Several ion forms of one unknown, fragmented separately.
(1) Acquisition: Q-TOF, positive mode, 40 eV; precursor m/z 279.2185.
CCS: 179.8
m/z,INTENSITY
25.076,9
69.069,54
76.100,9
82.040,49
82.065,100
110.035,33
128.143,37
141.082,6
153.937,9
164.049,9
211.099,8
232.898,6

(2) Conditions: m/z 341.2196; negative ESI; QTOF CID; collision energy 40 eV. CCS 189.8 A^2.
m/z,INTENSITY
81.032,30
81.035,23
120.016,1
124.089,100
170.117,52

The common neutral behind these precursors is 296.2218 from 279.2185 as [M+H-H2O]+, 296.2214 from 341.2196 as [M+HCOO]-.
- Provide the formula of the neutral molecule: C15H28N4O2
- Can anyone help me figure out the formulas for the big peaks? from the [M+H-H2O]+ precursor, 128.143 C8H18N+, 110.035 C4H4N3O+, 82.065 C5H8N+, 82.040 C3H4N3+, 69.069 C5H9+
- Give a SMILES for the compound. CCCn1cc(NC(=O)NCC(C)(O)CCC(C)C)cn1
